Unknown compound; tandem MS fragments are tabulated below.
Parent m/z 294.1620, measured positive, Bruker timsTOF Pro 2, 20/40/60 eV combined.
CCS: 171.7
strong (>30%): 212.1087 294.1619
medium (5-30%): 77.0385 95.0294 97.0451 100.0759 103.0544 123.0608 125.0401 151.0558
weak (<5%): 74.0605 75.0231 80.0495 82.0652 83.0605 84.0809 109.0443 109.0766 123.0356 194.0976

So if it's [M+H]+, the molecule itself is 294.1620 - 1.0073 = 293.1547 Da.
Formula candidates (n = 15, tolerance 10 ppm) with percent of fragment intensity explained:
C8H20FN9S +0.3 ppm, 91%
C15H20FN3O2 +2.6 ppm, 100%
C8H17F2N9O +7.9 ppm, 95%
Going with C15H20FN3O2 here - most fragments fit it, +2.6 ppm off, RDBE 7.
Assigned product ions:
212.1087 C11H15FNO2+, loss of C4H6N2
151.0558 C9H8FO+, loss of C6H13N3O
125.0401 C7H6FO+, loss of C8H15N3O
123.0608 C8H8F+, loss of C7H13N3O2
103.0544 C8H7+, loss of C7H14FN3O2
100.0759 C5H10NO+, loss of C10H11FN2O
97.0451 C6H6F+, loss of C9H15N3O2
95.0294 C6H4F+, loss of C9H17N3O2
77.0385 C6H5+, loss of C9H16FN3O2; phenyl
Assigned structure Cc1cnn(CCNCC(O)COc2ccc(F)cc2)c1; molecular formula C15H20FN3O2.
